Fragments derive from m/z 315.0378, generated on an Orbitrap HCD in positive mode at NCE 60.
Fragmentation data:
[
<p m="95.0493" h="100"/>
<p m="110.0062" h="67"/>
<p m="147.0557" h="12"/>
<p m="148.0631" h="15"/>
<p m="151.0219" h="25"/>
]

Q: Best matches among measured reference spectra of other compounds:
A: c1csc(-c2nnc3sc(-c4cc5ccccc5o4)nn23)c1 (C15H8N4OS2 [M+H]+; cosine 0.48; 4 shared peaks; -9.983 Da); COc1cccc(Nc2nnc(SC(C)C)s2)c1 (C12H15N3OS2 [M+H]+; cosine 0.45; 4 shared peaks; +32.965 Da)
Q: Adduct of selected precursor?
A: [M+H]+
Q: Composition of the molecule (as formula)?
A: C14H10N4OS2
Q: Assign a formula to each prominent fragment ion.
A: 95.0493 C6H7O+
Q: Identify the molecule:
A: 6-(3-methoxyphenyl)-3-(thiophen-2-yl)[1,2,4]triazolo[3,4-b][1,3,4]thiadiazole
Q: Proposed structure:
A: COc1cccc(-c2nn3c(-c4cccs4)nnc3s2)c1
